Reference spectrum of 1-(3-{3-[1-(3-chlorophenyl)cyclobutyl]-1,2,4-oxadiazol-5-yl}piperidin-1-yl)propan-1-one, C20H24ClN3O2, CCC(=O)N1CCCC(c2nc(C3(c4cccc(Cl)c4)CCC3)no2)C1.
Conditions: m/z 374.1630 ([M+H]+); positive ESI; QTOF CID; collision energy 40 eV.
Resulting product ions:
165.047 100 C10H10Cl+
130.078 93 C10H10+
129.070 51 C10H9+
112.076 49 C6H10NO+
137.016 40 C8H6Cl+
84.082 34 C5H10N+
125.016 21 C7H6Cl+
190.042 17
318.138 9 C17H21ClN3O+
140.107 8 C8H14NO+
207.069 8 C11H12ClN2+
179.037 7 C9H8ClN2+
154.098 6 C7H12N3O+
155.073 6
128.063 6 C10H8+
115.055 4 C9H7+
